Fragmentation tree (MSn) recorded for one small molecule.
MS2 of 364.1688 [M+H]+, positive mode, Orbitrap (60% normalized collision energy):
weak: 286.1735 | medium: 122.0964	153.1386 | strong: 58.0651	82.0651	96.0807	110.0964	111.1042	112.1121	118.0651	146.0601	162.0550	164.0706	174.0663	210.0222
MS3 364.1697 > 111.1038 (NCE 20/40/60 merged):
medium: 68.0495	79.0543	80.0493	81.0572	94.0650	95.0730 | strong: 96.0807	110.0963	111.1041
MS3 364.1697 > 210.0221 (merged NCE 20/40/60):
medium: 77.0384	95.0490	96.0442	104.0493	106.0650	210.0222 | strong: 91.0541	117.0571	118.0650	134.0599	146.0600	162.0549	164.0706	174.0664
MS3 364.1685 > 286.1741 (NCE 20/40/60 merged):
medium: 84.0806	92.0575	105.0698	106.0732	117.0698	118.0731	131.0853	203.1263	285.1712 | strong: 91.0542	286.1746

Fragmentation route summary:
C18H26N3O3S+ -(C11H13N2O3S)-> C7H13N+
C18H26N3O3S+ -(C9H18N2)-> C9H8NO3S+
formula: C18H25N3O3S
smiles: C1N(S(=O)(=O)c2ccc3c(c2)CCC(=O)N3)CCC12CCCN(C)C2
